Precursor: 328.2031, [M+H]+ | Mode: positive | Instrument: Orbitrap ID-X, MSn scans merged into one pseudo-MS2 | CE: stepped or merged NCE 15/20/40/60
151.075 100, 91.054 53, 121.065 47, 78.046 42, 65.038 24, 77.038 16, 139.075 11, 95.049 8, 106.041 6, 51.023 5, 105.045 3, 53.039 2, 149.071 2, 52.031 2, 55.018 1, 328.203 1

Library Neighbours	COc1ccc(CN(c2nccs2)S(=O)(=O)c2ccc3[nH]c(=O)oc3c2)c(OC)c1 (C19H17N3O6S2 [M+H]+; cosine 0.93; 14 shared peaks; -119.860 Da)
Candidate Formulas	C16H26FN3O3 (0.0 ppm), C17H30NO3P (-1.5 ppm), C13H27F2N3O4 (-3.5 ppm), C19H25N3O2 (+3.5 ppm), C11H30ClN7S (-4.2 ppm); 13 CHNOPSFCl formulas within 5 ppm
Formula	C19H25N3O2
Fragments	151.075 C9H11O2+; 139.075 C8H11O2+; 121.065 C8H9O+; 95.049 C6H7O+; 91.054 C7H7+; 78.046 C6H6+; 77.038 C6H5+; 65.038 C5H5+
Smiles	COc1ccc(CN2CCN(Cc3ccncc3)CC2)c(OC)c1
